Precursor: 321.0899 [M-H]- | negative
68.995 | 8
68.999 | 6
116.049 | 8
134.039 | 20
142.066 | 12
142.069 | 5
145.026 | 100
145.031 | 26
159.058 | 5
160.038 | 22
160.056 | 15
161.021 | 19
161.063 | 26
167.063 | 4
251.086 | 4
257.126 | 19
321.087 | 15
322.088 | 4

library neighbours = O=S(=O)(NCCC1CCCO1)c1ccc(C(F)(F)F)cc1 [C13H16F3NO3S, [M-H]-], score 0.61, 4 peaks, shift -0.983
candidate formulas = C15H21ClF2OS (+0.6 ppm), C12H20Cl2N4O2 (+2.6 ppm), C13H17F3N2O2S (+2.8 ppm), C18H14N2O4 (+5.6 ppm); 71 CHNOPSFCl formulas within 10 ppm
formula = C13H17F3N2O2S
fragments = 251.086 C12H15N2O2S-; 68.995 CF3-
smiles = CC1CCNCC1NS(=O)(=O)c1ccccc1C(F)(F)F
instrument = Bruker timsTOF Pro 2
collision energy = 40 eV
ccs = 163.0
